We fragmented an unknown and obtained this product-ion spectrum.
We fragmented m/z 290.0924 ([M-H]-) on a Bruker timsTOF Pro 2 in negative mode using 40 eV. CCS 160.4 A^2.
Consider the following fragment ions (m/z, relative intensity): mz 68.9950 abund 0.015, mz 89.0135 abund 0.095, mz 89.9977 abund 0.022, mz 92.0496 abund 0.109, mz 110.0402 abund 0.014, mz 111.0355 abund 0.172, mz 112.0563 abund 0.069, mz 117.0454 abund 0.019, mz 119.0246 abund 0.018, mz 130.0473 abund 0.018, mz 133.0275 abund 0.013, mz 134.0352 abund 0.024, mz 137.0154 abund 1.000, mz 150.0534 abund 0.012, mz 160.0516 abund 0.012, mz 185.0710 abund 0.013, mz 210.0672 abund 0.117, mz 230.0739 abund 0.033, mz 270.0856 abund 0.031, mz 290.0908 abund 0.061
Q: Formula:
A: C12H13F4N3O
Q: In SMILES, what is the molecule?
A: O=C(Nc1ccncc1F)N1CCC(C(F)(F)F)CC1
Q: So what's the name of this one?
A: N-(3-fluoropyridin-4-yl)-4-(trifluoromethyl)piperidine-1-carboxamide
